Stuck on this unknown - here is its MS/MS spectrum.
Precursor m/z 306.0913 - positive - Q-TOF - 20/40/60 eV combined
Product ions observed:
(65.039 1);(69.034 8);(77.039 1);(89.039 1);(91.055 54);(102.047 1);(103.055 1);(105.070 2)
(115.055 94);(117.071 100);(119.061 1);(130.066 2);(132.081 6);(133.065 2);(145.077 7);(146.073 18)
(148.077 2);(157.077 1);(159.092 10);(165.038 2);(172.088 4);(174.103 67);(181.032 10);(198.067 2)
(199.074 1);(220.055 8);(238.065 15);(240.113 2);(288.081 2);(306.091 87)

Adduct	[M+H]+
Neutral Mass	305.0834
Precursor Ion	C14H16N3O3S+
Fragments	238.065 C10H12N3O2S+, 220.055 C10H10N3OS+, 181.032 C9H9O2S+, 117.071 C9H9+, 115.055 C9H7+, 91.055 C7H7+
Diagnostic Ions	91.055 = benzyl/tropylium
Formula	C14H15N3O3S
Rdbe	9
Groups	sulfonamide, benzene ring
Smiles	O=S(=O)(Nc1noc(C2CC2)n1)c1ccc2c(c1)CCC2
